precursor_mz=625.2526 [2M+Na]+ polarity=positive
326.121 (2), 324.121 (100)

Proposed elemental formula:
C17H19NO4
Which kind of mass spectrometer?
Bruker timsTOF Pro 2
Collision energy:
40 eV
Collision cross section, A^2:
252.4
